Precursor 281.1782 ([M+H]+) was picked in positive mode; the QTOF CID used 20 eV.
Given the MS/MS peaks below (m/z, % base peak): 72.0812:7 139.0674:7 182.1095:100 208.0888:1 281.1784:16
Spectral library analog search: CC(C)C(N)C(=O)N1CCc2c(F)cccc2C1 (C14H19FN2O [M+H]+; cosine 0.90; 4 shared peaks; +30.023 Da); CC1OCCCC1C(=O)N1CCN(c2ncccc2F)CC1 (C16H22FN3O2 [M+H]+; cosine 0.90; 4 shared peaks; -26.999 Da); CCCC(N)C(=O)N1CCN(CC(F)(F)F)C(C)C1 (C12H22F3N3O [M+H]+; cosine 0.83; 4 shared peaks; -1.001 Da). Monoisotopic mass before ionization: 280.1699. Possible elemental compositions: C16H25ClN2 (+1.1 ppm), C14H21FN4O (+3.5 ppm), C17H20N4 (+7.6 ppm), C7H18F2N10 (+9.0 ppm); 14 CHNOPSFCl formulas within 10 ppm. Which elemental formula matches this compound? C14H21FN4O. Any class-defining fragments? 72.0812 = valine immonium. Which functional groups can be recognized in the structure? amide; primary amine; pyridine; piperazine; aryl fluoride. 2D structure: CC(C)C(N)C(=O)N1CCN(c2ccc(F)cn2)CC1.
